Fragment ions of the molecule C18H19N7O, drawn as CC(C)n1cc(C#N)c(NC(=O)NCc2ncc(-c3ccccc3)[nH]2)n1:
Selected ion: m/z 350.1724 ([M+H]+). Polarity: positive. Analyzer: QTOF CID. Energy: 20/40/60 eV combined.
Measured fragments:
103.055, 33
117.058, 3
130.066, 5
135.031, 10 C5H3N4O+
152.057, 34 C5H6N5O+
157.077, 100 C10H9N2+
194.104, 83 C8H12N5O+
350.173, 7 C18H20N7O+
CCS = 190.5
